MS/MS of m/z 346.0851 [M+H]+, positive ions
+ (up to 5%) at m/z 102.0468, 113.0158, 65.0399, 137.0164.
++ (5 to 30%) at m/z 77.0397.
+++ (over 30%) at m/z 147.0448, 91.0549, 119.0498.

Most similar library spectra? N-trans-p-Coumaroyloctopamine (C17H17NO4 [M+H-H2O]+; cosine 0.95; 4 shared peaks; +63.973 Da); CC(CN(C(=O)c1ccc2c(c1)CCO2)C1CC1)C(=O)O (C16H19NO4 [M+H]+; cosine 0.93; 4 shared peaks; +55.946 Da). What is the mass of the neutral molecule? 345.0768. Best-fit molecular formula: C18H16ClNO4. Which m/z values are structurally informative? 91.0549 = benzyl/tropylium, 77.0397 = phenyl. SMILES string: O=C(O)CC(NC(=O)c1ccc2c(c1)CCO2)c1cccc(Cl)c1. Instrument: Bruker timsTOF Pro 2. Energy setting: 60 eV. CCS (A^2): 182.7.
